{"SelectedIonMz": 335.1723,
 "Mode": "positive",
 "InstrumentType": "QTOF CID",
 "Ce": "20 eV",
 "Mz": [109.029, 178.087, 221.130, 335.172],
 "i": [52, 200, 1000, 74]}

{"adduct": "[M+H]+", "formula": "C16H22N4O4", "groups": "amide; methoxy; tertiary amine; piperidine; furan", "smiles": "COCc1noc(CN2CCC(NC(=O)c3ccoc3C)CC2)n1", "name": "N-(1-{[3-(methoxymethyl)-1,2,4-oxadiazol-5-yl]methyl}piperidin-4-yl)-2-methylfuran-3-carboxamide"}
